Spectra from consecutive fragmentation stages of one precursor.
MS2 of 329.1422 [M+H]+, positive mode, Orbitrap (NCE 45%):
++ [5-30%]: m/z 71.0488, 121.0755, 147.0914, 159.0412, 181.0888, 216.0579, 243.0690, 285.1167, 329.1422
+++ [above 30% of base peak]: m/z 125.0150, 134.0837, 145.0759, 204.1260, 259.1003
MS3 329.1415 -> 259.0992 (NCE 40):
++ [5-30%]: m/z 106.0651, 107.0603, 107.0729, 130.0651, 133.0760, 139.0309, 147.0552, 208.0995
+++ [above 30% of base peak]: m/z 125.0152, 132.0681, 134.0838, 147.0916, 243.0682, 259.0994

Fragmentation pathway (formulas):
C19H22ClN2O+ -(C4H6O)-> C15H16ClN2+
{"formula": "C19H21ClN2O", "smiles": "CC1CCN(c2cc(N)cc(C(=O)c3ccc(Cl)cc3)c2)CC1"}
